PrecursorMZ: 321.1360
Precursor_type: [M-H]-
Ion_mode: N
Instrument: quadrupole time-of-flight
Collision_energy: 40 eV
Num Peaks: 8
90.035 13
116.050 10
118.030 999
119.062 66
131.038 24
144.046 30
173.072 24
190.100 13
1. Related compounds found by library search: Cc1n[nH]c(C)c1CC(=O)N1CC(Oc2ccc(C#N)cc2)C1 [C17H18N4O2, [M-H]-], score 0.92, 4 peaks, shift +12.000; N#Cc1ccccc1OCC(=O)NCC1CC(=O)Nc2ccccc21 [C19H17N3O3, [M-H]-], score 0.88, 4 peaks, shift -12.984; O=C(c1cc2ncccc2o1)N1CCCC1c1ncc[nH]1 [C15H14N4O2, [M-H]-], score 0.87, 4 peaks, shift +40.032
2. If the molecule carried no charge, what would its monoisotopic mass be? 322.1430
3. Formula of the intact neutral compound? C18H18N4O2
4. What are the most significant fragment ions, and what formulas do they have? 119.062 C7H7N2-, 118.030 C7H4NO-
5. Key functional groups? amide, nitrile, benzene ring, pyrazole
6. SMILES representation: c12cn[nH]c1CCCC2C(=O)N1CC(Oc2ccc(C#N)cc2)C1
